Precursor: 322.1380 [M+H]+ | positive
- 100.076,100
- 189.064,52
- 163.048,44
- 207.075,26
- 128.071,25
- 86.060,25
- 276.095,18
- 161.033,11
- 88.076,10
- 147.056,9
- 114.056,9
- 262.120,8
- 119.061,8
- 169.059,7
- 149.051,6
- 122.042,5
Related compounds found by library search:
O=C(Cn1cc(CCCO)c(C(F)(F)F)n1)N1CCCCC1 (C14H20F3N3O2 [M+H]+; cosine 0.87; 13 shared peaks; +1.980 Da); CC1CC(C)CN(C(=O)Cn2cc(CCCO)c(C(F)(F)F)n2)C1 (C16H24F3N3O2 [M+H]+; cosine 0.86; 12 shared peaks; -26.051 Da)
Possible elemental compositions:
C13H18F3N3O3 (+2.2 ppm), C8H19ClF3N7O (+4.8 ppm), C11H15F4N7 (-5.6 ppm), C13H21ClF5N (+7.6 ppm), C19H16FN3O (+9.3 ppm); 42 CHNOPSFCl formulas within 10 ppm
Deduce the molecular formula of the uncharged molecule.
C13H18F3N3O3
Product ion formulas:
207.075 C8H10F3N2O+; 189.064 C8H8F3N2+; 163.048 C6H6F3N2+; 128.071 C6H10NO2+; 100.076 C5H10NO+
What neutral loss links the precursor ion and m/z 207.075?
C5H9NO2
Which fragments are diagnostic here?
100.076 = methylene-morpholinium
Give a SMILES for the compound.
O=C(Cn1cc(CCCO)c(C(F)(F)F)n1)N1CCOCC1
Instrument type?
Bruker timsTOF Pro 2
Energy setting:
40 eV
Collision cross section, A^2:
171.6
